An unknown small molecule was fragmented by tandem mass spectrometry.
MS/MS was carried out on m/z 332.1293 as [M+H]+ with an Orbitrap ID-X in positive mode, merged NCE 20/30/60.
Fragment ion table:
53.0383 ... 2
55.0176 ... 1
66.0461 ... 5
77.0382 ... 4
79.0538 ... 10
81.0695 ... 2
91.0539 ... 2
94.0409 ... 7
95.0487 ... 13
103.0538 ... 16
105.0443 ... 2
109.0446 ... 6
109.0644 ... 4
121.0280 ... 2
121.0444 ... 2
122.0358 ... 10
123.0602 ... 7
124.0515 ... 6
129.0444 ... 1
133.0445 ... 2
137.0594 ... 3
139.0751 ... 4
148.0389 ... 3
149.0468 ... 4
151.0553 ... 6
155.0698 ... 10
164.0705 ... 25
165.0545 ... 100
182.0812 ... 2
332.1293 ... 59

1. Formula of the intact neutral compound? C18H18FNO4
2. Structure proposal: COc1ccc(C(=O)NC2(c3ccccc3F)COC2)cc1OC
